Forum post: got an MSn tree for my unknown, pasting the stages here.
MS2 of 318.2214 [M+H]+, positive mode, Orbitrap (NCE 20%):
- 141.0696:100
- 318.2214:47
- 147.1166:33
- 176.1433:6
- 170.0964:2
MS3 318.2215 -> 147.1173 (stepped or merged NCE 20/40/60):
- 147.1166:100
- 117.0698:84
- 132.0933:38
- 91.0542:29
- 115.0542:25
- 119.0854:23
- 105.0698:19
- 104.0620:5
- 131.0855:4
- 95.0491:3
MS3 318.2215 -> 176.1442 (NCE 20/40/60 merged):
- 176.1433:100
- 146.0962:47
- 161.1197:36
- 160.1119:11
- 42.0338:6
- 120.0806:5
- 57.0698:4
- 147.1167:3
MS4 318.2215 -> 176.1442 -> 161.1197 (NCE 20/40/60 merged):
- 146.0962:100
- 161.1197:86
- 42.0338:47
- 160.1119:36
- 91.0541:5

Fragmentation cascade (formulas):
C23H28N+ -(C12H13N)-> C11H15+
C23H28N+ -(C11H10)-> C12H18N+ -(CH3)-> C11H15N+
Question: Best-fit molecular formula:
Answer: C23H27N
Question: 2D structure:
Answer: CN(Cc1ccc(C(C)(C)C)cc1)Cc1cccc2ccccc12
Question: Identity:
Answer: butenafine
